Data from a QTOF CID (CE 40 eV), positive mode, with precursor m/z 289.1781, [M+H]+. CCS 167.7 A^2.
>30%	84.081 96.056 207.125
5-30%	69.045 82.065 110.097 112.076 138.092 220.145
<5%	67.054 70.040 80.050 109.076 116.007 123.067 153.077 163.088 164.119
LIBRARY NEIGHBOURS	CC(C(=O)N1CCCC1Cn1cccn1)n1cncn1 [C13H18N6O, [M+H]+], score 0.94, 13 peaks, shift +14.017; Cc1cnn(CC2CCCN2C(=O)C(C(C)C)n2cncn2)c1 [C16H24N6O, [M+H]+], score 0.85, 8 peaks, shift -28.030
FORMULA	C14H20N6O
FRAGMENTS	207.125 C10H15N4O+, 138.092 C8H12NO+, 112.076 C6H10NO+, 96.056 C4H6N3+, 84.081 C5H10N+
SMILES	c1(C)cnn(CC2CCCN2C(=O)C(C)n2cncn2)c1
